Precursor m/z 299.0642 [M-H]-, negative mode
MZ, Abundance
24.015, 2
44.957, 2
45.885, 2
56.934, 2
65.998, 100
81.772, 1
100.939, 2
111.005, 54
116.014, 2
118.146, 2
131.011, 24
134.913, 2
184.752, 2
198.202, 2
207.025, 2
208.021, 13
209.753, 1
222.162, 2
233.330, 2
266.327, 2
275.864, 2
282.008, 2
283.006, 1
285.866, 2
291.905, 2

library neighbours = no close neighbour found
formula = C13H11F3N2O3
fragments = 131.011 C6H2F3-; 111.005 C6HF2-; 65.998 C3NO-
smiles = COc1cc(C(=O)NC(C)c2cc(F)c(F)c(F)c2)on1
name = 3-methoxy-N-[1-(3,4,5-trifluorophenyl)ethyl]-1,2-oxazole-5-carboxamide
instrument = Bruker timsTOF Pro 2
collision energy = stepped 20/40/60 eV
ccs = 183.7
